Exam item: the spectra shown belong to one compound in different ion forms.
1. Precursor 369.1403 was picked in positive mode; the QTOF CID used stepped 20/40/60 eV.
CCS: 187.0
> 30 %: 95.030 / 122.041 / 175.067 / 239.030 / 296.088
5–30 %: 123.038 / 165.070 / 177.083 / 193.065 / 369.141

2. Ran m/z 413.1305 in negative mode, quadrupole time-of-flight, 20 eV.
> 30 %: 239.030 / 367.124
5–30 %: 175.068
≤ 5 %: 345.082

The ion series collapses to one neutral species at 368.1330 from 369.1403 as [M+H]+; 368.1323 from 413.1305 as [M+HCOO]-.
From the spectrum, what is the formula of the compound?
C16H21FN4O3S
Major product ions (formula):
from the [M+HCOO]- precursor, 367.124 C16H20FN4O3S-, 239.030 C10H8FN2O2S-, 175.068 C10H8FN2-
What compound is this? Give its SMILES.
CCNC(=O)CN(CC)S(=O)(=O)c1cnn(-c2ccc(F)cc2)c1C
